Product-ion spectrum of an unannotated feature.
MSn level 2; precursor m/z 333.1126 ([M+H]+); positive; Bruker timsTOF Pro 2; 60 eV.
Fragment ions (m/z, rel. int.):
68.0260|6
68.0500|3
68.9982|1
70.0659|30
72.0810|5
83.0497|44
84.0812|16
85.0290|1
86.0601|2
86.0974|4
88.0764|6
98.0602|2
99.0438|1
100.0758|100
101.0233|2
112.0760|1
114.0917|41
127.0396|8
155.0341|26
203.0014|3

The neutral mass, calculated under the [M+H]+ assumption, is 333.1126 - 1.0073 = 332.1053 Da.
Elemental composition C13H20N2O6S (+3.4 ppm, RDBE 5), picked from 80 formulas within 10 ppm.
Reading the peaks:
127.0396 C6H7O3+, loss of C7H14N2O3S
114.0917 C6H12NO+, loss of C7H9NO5S
100.0758 C5H10NO+, loss of C8H11NO5S; methylene-morpholinium
88.0764 C4H10NO+, loss of C9H11NO5S
84.0812 C5H10N+, loss of C8H11NO6S
83.0497 C5H7O+, loss of C8H14N2O5S
72.0810 C4H10N+, loss of C9H11NO6S
70.0659 C4H8N+, loss of C9H13NO6S
68.0260 C4H4O+, loss of C9H17N2O5S
The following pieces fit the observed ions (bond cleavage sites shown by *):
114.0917 *CCN1CCOCC1
100.0758 *CN1CCOCC1
88.0764 *N1CCOCC1
83.0497 *c1cc(*)c(C)o1
We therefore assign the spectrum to COC(=O)c1cc(S(=O)(=O)NCCN2CCOCC2)c(C)o1, a compound of formula C13H20N2O6S.
